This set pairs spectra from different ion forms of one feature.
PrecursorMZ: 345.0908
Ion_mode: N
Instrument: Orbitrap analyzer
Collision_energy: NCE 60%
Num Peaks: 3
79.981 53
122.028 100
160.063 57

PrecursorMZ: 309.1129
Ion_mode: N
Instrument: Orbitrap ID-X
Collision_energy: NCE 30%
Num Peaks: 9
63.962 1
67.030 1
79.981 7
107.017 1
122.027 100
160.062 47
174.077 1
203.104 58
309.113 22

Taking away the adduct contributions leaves 310.1214 from 345.0908 as [M+Cl]-; 310.1202 from 309.1129 as [M-H]-.
1. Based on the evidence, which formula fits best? C12H18N6O2S
2. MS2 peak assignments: from the [M-H]- precursor, 203.104 C9H11N6-, 160.062 C7H6N5-, 122.027 C3H8NO2S-, 79.981 H2NO2S-
3. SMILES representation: CCCS(=O)(=O)NCCNc1ccc(-n2cccn2)nn1
4. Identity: N-(2-((6-(1H-pyrazol-1-yl)pyridazin-3-yl)amino)ethyl)propane-1-sulfonamide
